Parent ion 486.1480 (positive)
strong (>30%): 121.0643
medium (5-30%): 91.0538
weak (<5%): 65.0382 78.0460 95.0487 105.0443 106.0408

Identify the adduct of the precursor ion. [M+H]+. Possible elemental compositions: C27H23N3O4S (-0.4 ppm), C14H28FNO16 (+3.1 ppm), C26H28ClNO4S (-4.2 ppm); 180 CHNOPSFCl formulas within 5 ppm. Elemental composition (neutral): C27H23N3O4S. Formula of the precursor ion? C27H24N3O4S+. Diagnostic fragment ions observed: 91.0538 = benzyl/tropylium. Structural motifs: amide; methoxy; thioether; benzene ring; furan; pyrimidine. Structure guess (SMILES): COc1cccc(Cn2c(SCC(=O)NCc3ccccc3)nc3c(oc4ccccc43)c2=O)c1. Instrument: Orbitrap ID-X. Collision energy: NCE 60.
